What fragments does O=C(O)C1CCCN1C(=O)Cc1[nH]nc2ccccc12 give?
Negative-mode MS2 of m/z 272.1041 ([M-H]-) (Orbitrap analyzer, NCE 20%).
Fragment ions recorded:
strong (>30%): 114.056 [C5H8NO2-] 157.041 [C9H5N2O-] 228.115 [C13H14N3O-]
medium (5-30%): 131.062 [C8H7N2-] 254.095 [C14H12N3O2-] 272.105 [C14H14N3O3-]
